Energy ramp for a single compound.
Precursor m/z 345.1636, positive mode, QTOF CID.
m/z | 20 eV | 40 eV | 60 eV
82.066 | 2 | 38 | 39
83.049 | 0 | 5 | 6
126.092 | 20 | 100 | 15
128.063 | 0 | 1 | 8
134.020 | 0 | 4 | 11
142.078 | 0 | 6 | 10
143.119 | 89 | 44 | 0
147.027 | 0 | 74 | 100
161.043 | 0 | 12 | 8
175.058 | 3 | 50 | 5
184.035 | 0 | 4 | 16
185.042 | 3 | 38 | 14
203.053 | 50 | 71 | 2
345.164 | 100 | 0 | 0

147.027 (C9H7S+) becomes the base peak at high energy, while 345.164 (C19H25N2O2S+) holds that role at low energy.
1. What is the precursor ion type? [M+H]+
2. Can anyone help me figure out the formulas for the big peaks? 203.053 C12H11OS+, 185.042 C12H9S+, 184.035 C12H8S+, 175.058 C11H11S+, 161.043 C10H9S+, 147.027 C9H7S+, 143.119 C7H15N2O+, 134.020 C8H6S+
3. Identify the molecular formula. C19H24N2O2S
4. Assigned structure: NC(=O)CC1CCN(C(=O)CCCc2csc3ccccc23)CC1
